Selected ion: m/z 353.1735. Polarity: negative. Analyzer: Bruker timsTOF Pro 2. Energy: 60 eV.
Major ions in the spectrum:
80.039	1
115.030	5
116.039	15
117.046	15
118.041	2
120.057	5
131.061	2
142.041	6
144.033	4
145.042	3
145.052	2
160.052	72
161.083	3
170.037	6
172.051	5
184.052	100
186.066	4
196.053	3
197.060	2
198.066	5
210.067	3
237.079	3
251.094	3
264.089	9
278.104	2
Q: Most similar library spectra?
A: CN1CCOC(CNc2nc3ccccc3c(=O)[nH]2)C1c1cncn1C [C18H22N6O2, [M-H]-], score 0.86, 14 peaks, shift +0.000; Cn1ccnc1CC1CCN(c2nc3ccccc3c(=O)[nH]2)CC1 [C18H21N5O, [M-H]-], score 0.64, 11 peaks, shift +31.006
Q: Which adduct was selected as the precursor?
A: [M-H]-
Q: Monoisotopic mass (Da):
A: 354.1804
Q: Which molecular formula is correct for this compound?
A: C18H22N6O2
Q: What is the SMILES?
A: CN1CCOC(CNc2nc3ccccc3c(=O)[nH]2)C1c1ccnn1C
